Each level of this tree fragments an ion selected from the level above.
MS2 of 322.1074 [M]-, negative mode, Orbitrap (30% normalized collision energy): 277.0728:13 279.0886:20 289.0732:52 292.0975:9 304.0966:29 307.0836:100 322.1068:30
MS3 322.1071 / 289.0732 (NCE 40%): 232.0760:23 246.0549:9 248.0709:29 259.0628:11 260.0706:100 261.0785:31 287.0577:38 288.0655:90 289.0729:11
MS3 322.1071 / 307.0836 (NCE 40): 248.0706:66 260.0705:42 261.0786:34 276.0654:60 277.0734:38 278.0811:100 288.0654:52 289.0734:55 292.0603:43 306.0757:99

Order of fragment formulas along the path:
C19H16NO4-, minus CH5O gives C18H11NO3-
C19H16NO4-, minus CH3 gives C18H13NO4-
formula	C19H16NO4+
name	Groenlandicine
smiles	c1(OC)cc2c(cc1O)CC[n+]1cc3c4c(ccc3cc1-2)OCO4
